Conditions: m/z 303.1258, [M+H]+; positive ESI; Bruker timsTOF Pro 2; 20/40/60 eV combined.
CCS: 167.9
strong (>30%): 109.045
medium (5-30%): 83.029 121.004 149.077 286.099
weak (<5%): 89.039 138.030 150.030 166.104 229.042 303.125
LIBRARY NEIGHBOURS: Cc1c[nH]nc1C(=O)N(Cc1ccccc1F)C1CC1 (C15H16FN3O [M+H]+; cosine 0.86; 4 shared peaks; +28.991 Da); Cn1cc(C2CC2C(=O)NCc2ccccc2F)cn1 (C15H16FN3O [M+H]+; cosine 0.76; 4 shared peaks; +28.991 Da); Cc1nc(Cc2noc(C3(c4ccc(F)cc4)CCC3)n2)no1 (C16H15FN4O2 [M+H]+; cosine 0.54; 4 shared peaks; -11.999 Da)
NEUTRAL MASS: 302.1179
FORMULA: C15H15FN4O2
GROUPS: amide; benzene ring; pyrazole; aryl fluoride
SMILES: C1(N(Cc2ccccc2F)C(=O)c2cc(C(N)=O)[nH]n2)CC1
NAME: N3-cyclopropyl-N3-[(2-fluorophenyl)methyl]-1H-pyrazole-3,5-dicarboxamide
